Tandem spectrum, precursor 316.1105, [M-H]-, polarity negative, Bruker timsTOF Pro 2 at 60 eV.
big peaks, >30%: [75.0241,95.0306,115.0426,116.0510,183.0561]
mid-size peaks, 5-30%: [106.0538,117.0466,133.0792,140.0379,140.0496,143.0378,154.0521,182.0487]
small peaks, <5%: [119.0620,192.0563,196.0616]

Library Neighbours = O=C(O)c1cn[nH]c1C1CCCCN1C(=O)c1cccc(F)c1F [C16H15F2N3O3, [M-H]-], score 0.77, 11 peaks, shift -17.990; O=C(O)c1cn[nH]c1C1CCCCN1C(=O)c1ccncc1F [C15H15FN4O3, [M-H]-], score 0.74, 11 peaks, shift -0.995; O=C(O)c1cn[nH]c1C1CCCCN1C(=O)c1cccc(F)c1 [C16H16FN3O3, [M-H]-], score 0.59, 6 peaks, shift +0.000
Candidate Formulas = C16H16FN3O3 (+0.7 ppm), C8H20FN5O5S (+2.7 ppm), C13H17F2N3O4 (-3.0 ppm), C12H12FN9O (+9.1 ppm), C13H20FN3O3S (-10.0 ppm); 52 CHNOPSFCl formulas within 10 ppm
Formula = C16H16FN3O3
Smiles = O=C(O)c1cn[nH]c1C1CCCCN1C(=O)c1ccccc1F
